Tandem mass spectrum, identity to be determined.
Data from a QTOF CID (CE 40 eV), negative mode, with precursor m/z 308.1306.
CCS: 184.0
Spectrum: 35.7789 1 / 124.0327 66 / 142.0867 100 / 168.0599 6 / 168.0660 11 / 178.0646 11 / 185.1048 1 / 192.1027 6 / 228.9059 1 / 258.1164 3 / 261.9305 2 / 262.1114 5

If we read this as [M-H]-, the neutral should be 308.1306 + 1.0073 = 309.1379 Da.
Of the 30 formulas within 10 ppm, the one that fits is C16H20FNO4 (+0.8 ppm, RDBE 7).
Fragment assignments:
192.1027 C11H14NO2-, loss of C5H5FO2
168.0660 C8H10NO3-, loss of C8H9FO
168.0599 C9H9FO2-, loss of C7H10NO2
142.0867 C7H12NO2-, loss of C9H7FO2
124.0327 C7H5FO-, loss of C9H14NO3
Substructure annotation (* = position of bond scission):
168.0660 *C(=O)NC1CCC(C(=O)O)CC1
168.0599 *C(=O)Cc1ccc(OC)c(F)c1
142.0867 *NC1CCC(C(=O)O)CC1
124.0327 *c1ccc(OC)c(F)c1
Conclusion: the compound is COc1ccc(CC(=O)NC2CCC(C(=O)O)CC2)cc1F, formula C16H20FNO4.
